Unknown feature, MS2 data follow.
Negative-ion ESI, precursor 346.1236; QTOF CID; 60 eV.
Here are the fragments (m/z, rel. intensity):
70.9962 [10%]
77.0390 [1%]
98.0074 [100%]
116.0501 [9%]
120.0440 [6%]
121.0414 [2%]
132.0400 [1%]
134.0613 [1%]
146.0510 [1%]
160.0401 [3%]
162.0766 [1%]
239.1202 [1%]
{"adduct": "[M-H]-", "neutral_mass": "347.1304", "precursor_ion": "C17H20N3O3S-", "formula": "C17H21N3O3S", "groups": "amide; alcohol; benzene ring; thiazole", "smiles": "CCC(NC(=O)C(CO)NC(=O)c1ccccc1)c1nc(C)cs1", "name": "3-hydroxy-N-[1-(4-methyl-1,3-thiazol-2-yl)propyl]-2-(phenylformamido)propanamide"}
